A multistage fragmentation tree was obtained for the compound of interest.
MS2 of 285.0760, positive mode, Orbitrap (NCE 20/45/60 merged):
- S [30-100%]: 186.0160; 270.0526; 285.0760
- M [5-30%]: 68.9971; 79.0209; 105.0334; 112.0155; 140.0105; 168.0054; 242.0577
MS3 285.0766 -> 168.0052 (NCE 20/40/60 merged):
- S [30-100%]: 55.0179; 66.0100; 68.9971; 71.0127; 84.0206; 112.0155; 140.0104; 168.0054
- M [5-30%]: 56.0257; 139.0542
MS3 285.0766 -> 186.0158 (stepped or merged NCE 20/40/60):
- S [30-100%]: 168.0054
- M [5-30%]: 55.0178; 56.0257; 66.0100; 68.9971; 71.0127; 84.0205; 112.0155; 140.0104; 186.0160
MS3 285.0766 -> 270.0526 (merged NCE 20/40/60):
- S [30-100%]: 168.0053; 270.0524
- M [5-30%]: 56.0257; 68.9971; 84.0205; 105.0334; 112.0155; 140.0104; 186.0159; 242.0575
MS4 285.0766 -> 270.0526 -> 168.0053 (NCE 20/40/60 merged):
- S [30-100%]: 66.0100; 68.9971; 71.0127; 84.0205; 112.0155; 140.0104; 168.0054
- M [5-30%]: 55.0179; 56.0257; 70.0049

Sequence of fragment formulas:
C16H13O5+ -(CH3)-> C15H10O5+
adduct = [M+H]+
formula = C16H12O5
class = Flavonoids / O-methylated flavonoids
np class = Shikimates and Phenylpropanoids; Flavonoids
name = Oroxylin A
smiles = COc1c(O)cc2oc(-c3ccccc3)cc(=O)c2c1O
